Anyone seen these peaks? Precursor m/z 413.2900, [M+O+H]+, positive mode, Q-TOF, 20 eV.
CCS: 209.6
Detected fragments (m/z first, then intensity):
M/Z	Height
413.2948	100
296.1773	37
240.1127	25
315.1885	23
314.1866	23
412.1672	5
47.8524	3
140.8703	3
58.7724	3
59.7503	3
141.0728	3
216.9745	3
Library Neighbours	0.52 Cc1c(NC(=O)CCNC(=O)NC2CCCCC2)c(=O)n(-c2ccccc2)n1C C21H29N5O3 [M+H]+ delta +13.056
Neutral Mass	396.2889
Candidate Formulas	C19H36F4N4 (+0.5 ppm), C23H40O5 (+0.6 ppm), C24H36N4O (-2.8 ppm), C22H41N2O2P (-7.0 ppm), C13H37N10O2P (+10.0 ppm); 27 CHNOPSFCl formulas within 10 ppm
Formula	C24H36N4O
Fragments	296.1773 C18H22N3O+
Groups	amide; tertiary amine; benzene ring; piperidine; pyrazole
Smiles	Cc1nn(C(C)(C)C)c(C)c1C(=O)NCC(c1ccccc1)N1CCC(C)CC1
